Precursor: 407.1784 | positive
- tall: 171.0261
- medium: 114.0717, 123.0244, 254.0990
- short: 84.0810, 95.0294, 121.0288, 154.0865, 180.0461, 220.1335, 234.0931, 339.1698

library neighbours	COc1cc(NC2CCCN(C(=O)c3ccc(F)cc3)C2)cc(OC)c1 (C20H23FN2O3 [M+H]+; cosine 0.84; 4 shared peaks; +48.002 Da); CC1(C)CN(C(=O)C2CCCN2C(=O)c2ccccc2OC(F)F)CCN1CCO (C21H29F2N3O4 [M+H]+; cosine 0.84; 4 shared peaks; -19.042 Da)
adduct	[M+H]+
formula	C21H24F2N2O4
fragments	254.0990 C13H14F2NO2+; 171.0261 C8H5F2O2+; 123.0244 C7H4FO+
smiles	COc1cc(NC2CCCN(C(=O)c3ccccc3OC(F)F)C2)cc(OC)c1
instrument	Bruker timsTOF Pro 2
collision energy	40 eV
ccs	191.1
